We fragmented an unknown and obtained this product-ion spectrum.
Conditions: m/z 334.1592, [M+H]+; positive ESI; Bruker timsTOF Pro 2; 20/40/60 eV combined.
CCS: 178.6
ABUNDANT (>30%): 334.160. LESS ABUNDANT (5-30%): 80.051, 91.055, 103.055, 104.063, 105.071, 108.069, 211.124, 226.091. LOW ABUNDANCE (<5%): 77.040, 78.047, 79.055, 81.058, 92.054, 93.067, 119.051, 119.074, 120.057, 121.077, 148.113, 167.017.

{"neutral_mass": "333.1511", "precursor_ion": "C17H24N3O2S+", "diagnostic_ions": "91.055 = benzyl/tropylium; 77.040 = phenyl", "formula": "C17H23N3O2S", "rdbe": "8", "groups": "aniline nitrogen; sulfonamide; benzene ring; pyridine", "smiles": "Cc1ccnc(NCc2ccc(CS(=O)(=O)NC(C)C)cc2)c1", "name": "1-(4-{[(4-methylpyridin-2-yl)amino]methyl}phenyl)-N-(propan-2-yl)methanesulfonamide"}
